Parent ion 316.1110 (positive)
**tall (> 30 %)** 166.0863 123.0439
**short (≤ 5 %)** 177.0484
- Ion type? [M+H]+
- Which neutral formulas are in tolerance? C16H17N3O2S (-1.3 ppm), C11H20F2NO5P (-3.1 ppm), C24H13N (-3.4 ppm); 25 CHNOPSFCl formulas within 5 ppm
- Formula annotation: C16H17N3O2S
- What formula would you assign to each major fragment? 166.0863 C9H12NO2+; 123.0439 C7H7O2+
- SMILES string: c1c(C)oc(C)c1C(=O)NCCn1ccc(-c2cccs2)n1
- MS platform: Orbitrap ID-X
- Energy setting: NCE 30
